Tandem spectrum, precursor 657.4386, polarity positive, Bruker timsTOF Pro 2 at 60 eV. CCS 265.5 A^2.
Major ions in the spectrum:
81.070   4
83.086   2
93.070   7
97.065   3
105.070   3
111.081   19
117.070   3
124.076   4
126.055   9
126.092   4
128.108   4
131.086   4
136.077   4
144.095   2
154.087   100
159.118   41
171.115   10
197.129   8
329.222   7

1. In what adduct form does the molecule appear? [2M+H]+
2. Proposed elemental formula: C20H28N2O2
3. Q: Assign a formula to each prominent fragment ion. 159.118 C12H15+, 154.087 C8H12NO2+, 111.081 C7H11O+
4. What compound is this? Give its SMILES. Cc1cccc(C2CC2C(C)NC(=O)N2CCC3(CCOC3)C2)c1
5. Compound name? N-{1-[2-(3-methylphenyl)cyclopropyl]ethyl}-2-oxa-7-azaspiro[4.4]nonane-7-carboxamide
